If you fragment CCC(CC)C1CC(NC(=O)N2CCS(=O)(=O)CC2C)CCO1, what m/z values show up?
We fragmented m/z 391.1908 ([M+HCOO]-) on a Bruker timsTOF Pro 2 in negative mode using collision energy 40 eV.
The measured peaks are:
63.963 17 O2S-
64.971 2 HO2S-
78.986 7 CH3O2S-
131.017 9 C5H7O2S-
148.044 100 C5H10NO2S-
166.124 3 C10H16NO-
213.161 29 C11H21N2O2-
239.176 34 C13H23N2O2-
